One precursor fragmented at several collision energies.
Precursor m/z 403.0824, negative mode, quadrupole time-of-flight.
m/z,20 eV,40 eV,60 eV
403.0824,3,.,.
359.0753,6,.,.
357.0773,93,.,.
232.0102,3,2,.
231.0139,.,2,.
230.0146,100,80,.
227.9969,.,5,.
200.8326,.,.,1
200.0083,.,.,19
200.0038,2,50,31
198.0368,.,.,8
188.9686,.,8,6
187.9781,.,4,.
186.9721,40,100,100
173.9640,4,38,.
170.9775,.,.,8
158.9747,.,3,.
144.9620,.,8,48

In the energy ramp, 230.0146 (C10H10Cl2NO-) starts as the base peak and 186.9721 (C8H5Cl2O-) ends as it.
Adduct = [M+HCOO]-
Fragments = 357.0773 C16H19Cl2N2O3-, 230.0146 C10H10Cl2NO-, 200.0038 C9H8Cl2N-, 186.9721 C8H5Cl2O-, 173.9640 C7H4Cl2O-, 144.9620 C6H3Cl2-
Formula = C16H20Cl2N2O3
Smiles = O=C(NC1CCOCC1)N1CCOC(c2ccc(Cl)c(Cl)c2)C1
Name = 2-(3,4-dichlorophenyl)-N-(oxan-4-yl)morpholine-4-carboxamide
